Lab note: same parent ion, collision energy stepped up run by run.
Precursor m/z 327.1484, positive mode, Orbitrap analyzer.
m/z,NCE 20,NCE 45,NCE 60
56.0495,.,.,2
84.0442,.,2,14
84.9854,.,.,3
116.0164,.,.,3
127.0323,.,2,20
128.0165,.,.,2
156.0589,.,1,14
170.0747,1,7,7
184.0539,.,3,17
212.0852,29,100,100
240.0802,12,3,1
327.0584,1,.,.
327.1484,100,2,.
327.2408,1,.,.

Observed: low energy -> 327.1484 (C14H23N4O3S+) base peak; high energy -> 212.0852 (C9H14N3OS+) base peak.
ADDUCT: [M+H]+
FRAGMENTS: 240.0802 C10H14N3O2S+; 212.0852 C9H14N3OS+; 184.0539 C7H10N3OS+; 156.0589 C6H10N3S+; 127.0323 C5H7N2S+; 84.0442 C4H6NO+
FORMULA: C14H22N4O3S
SMILES: CC(C)c1nnc(N2CCOC(C(=O)N3CCOCC3)C2)s1
